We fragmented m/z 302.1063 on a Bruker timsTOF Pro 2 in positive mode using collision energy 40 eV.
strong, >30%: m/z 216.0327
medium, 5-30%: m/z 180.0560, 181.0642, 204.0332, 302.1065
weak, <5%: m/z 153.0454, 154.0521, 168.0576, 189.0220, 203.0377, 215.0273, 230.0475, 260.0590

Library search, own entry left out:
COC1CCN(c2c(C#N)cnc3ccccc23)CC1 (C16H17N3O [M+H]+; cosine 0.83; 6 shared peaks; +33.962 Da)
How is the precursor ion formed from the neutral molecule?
[M+H]+
So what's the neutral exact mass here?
301.0982
Elemental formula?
C16H16ClN3O
Compound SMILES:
CC1CN(c2c(C#N)cnc3c(Cl)cccc23)CCC1O
